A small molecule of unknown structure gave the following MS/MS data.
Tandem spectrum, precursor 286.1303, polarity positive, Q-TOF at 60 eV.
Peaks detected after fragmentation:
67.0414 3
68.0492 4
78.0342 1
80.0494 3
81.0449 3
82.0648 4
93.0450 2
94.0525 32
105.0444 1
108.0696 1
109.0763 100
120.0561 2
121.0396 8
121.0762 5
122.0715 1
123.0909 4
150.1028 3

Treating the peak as [M+H]+ leaves a neutral of 286.1303 - 1.0073 = 285.1230 Da.
Accurate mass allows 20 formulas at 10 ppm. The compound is C14H15N5O2 (+1.6 ppm, 10 rings plus double bonds).
How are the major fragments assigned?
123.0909 C7H11N2+, loss of C7H5N3O2
121.0762 C7H9N2+, loss of C7H7N3O2
121.0396 C6H5N2O+, loss of C8H11N3O
109.0763 C6H9N2+, loss of C8H7N3O2
94.0525 C5H6N2+, loss of C9H10N3O2
In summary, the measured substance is c1(-c2noc(CN3CCc4c(ncn4C)C3)n2)ccoc1, of composition C14H15N5O2.
